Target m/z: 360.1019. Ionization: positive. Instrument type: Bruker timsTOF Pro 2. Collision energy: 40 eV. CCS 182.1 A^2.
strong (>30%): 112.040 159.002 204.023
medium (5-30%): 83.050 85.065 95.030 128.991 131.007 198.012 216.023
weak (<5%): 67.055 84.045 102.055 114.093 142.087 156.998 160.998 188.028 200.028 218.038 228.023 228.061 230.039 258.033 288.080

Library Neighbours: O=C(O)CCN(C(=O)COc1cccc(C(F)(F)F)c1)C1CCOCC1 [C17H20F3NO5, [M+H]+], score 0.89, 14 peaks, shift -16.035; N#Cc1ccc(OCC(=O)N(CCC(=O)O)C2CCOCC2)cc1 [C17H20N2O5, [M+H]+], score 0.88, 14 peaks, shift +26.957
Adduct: [M+H]+
Neutral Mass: 359.0936
Formula: C16H19ClFNO5
Smiles: O=C(O)CCN(C(=O)COc1ccc(F)c(Cl)c1)C1CCOCC1
